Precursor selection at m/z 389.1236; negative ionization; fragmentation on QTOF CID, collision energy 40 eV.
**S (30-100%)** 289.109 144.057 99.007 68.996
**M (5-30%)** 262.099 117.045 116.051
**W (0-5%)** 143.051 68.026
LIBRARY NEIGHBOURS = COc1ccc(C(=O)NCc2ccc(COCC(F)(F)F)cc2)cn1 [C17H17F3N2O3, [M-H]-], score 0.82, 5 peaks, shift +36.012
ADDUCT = [M-H]-
CANDIDATE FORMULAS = C16H26F4O2S2 (-0.4 ppm), C19H17F3N4O2 (+1.3 ppm), C13H27FN2O6S2 (+3.6 ppm), C14H28Cl2N2O6 (-4.0 ppm), C16H21F3N4O2S (-7.3 ppm); 143 CHNOPSFCl formulas within 10 ppm
FORMULA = C19H17F3N4O2
GROUPS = amide, benzene ring, trifluoromethyl
SMILES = O=C(NCc1ccc(COCC(F)(F)F)cc1)c1ccc(-n2cncn2)cc1
